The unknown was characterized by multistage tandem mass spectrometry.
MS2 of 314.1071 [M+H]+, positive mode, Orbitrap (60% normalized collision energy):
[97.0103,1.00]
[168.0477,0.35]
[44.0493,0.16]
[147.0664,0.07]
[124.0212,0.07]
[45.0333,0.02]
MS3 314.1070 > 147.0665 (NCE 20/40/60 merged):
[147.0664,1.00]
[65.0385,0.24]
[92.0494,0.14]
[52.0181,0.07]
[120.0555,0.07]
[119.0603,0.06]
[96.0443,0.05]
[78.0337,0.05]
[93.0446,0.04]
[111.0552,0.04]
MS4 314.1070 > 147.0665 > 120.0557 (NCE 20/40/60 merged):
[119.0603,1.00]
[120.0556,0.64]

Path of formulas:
C15H16N5OS+ -(C8H9NOS)-> C7H7N4+ -(CHN)-> C6H6N3+
Q: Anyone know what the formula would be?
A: C15H15N5OS
Q: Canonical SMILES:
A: O=C(Cc1ccsc1)NCCn1ccc(-c2cnccn2)n1
